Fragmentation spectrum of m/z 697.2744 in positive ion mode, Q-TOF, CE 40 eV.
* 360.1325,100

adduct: [2M+Na]+
neutral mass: 337.1426
formula: C19H19N3O3
